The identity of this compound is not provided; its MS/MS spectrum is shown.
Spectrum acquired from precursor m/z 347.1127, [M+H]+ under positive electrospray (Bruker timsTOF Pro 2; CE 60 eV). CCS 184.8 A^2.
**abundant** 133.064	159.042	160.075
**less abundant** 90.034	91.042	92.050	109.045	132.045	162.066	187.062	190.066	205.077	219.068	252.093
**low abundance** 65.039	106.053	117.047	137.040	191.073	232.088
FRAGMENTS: 187.062 C9H7N4O+; 159.042 C8H6F3+; 109.045 C7H6F+; 92.050 C6H6N+; 90.034 C6H4N+
FORMULA: C17H13F3N4O
RDBE: 12
SMILES: c1ccc(C(F)(F)F)c(CC(=O)Nc2cccc(-n3cnnc3)c2)c1
NAME: N-[3-(4H-1,2,4-triazol-4-yl)phenyl]-2-[2-(trifluoromethyl)phenyl]acetamide
